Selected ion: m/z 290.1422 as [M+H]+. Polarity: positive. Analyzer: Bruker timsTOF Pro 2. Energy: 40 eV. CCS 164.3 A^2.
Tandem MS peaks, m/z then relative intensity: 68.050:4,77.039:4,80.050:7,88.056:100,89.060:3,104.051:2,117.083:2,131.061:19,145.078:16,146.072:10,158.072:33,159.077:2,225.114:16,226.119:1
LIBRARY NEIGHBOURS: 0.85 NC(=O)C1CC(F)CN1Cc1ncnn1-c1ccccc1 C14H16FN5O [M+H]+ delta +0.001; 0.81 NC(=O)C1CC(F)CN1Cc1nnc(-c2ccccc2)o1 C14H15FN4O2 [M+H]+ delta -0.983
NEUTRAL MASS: 289.1339
FORMULA: C14H16FN5O
PRECURSOR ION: C14H17FN5O+
RDBE: 9
SMILES: NC(=O)C1CC(F)CN1Cc1nncn1-c1ccccc1
